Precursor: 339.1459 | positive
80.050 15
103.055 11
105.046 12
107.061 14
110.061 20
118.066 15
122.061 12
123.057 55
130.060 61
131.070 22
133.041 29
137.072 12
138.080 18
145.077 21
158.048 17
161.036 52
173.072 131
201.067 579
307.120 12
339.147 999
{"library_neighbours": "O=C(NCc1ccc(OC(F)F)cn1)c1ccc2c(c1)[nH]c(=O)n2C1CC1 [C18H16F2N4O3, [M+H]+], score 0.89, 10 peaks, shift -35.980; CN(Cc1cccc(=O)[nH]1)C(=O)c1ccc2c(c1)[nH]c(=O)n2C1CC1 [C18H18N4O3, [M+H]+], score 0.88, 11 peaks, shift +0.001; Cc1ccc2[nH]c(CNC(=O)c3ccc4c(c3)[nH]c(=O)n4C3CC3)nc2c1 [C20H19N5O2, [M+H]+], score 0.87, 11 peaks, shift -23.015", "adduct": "[M+H]+", "formula": "C18H18N4O3", "groups": "amide; methoxy; benzene ring; pyridine; imidazole", "smiles": "COc1cnccc1CNC(=O)c1ccc2c(c1)[nH]c(=O)n2C1CC1", "instrument": "Bruker timsTOF Pro 2", "collision_energy": "stepped 20/40/60 eV", "ccs": "192.6"}
